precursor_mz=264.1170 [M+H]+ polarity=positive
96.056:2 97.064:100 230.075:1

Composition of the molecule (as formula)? C13H17N3OS. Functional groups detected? benzene ring. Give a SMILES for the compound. CC(C)c1ccc(S(=O)Cc2nncn2C)cc1. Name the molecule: 4-methyl-3-{[4-(propan-2-yl)benzenesulfinyl]methyl}-4H-1,2,4-triazole. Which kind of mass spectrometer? Bruker timsTOF Pro 2. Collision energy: 40 eV. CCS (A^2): 157.7.
